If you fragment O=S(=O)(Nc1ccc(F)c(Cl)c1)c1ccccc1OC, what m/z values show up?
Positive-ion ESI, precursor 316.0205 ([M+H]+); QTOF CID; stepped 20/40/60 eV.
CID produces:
Strong: 77.0388 [C6H5+] / 116.9903 / 132.0016 / 144.0014 [C6H4ClFN+] / 159.9963 / 171.0115 [C7H7O3S+] / 207.9630 [C6H4ClFNO2S+]. Medium: 79.0548.
CCS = 165.4
